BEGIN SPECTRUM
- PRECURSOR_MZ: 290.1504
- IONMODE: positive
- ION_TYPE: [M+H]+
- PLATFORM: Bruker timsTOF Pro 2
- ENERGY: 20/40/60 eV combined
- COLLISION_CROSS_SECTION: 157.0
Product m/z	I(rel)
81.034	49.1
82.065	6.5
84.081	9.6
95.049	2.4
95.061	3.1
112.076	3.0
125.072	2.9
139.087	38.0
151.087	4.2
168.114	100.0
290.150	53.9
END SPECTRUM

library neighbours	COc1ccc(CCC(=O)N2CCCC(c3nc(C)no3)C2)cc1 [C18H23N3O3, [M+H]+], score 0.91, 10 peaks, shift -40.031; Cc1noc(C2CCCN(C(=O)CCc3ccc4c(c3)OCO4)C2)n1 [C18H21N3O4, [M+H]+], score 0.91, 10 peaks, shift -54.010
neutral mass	289.1426
formula	C15H19N3O3
fragments	168.114 C8H14N3O+, 151.087 C8H11N2O+, 139.087 C7H11N2O+, 112.076 C6H10NO+, 95.061 C5H7N2+, 84.081 C5H10N+, 82.065 C5H8N+, 81.034 C5H5O+
rdbe	8
smiles	Cc1noc(C2CCCN(C(=O)CCc3ccco3)C2)n1
